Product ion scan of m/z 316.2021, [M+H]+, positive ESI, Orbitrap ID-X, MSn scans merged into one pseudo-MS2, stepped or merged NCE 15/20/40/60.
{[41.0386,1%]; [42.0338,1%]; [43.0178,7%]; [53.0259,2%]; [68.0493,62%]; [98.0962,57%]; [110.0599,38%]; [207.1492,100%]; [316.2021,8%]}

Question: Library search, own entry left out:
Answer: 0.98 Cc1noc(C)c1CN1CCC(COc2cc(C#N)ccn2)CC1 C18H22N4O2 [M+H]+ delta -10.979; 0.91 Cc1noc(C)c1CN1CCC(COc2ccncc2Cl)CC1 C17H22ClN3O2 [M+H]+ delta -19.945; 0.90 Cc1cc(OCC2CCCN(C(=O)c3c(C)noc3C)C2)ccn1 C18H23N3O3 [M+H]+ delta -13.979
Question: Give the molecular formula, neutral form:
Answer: C18H25N3O2
Question: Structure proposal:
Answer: Cc1cccnc1OCC1CCN(Cc2c(C)noc2C)CC1
Question: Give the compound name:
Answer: 2-({1-[(3,5-dimethyl-1,2-oxazol-4-yl)methyl]piperidin-4-yl}methoxy)-3-methylpyridine
